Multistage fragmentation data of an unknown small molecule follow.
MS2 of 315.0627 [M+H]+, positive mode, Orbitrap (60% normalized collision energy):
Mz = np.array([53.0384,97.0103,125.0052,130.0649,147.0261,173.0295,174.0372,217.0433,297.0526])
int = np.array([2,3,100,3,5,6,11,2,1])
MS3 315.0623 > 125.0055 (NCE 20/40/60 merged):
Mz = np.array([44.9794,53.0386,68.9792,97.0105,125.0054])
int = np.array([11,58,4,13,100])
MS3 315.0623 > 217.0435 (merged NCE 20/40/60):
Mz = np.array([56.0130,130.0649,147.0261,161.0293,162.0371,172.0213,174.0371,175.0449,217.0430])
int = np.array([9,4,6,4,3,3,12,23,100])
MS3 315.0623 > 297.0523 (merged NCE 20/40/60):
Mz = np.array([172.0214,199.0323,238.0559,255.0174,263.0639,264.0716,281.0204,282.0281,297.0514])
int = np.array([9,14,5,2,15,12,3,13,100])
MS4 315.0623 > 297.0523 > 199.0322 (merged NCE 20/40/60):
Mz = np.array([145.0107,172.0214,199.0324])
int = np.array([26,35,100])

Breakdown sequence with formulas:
C16H15N2OS2+ -(C10H10N2S)-> C6H5OS+
C16H15N2OS2+ -(C5H6S)-> C11H9N2OS+
C16H15N2OS2+ -(H2O)-> C16H13N2S2+ -(C5H6S)-> C11H7N2S+
Question: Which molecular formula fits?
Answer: C16H14N2OS2
Question: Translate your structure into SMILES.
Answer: Cc1ccc(C(=O)NCc2cncc(-c3cccs3)c2)s1
